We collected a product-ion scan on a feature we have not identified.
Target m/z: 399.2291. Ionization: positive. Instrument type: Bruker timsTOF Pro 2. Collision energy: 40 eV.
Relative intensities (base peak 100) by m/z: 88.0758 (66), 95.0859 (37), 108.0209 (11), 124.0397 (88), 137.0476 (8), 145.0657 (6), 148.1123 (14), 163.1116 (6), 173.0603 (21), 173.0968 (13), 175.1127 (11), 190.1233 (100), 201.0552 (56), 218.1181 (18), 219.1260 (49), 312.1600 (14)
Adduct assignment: [M+H]+. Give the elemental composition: C23H30N2O4. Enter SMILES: O=C(NCC1(N2CCOCC2)CCCCC1)c1ccc(COc2ccccc2)o1.
